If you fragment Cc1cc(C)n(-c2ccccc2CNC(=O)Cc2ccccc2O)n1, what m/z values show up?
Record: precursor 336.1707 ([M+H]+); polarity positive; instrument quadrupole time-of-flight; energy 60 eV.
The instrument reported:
185.108 954
183.093 203
170.084 751
169.077 774
168.080 344
167.074 644
158.096 159
144.081 639
143.074 887
141.070 264
130.065 214
129.058 346
127.055 249
117.064 524
115.055 474
107.050 999
91.055 178
79.055 262
77.040 549
Ion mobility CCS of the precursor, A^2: 179.1
